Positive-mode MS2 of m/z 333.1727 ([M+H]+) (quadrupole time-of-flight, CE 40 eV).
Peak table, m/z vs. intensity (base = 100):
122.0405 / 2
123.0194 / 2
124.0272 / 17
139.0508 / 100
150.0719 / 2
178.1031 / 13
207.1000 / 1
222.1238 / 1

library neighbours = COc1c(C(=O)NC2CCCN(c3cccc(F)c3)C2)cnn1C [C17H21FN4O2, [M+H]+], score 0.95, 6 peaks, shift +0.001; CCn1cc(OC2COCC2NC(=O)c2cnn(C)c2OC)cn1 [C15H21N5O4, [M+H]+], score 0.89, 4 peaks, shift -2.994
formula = C17H21FN4O2
rdbe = 9
smiles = COc1c(C(=O)NC2CCCN(c3ccccc3F)C2)cnn1C
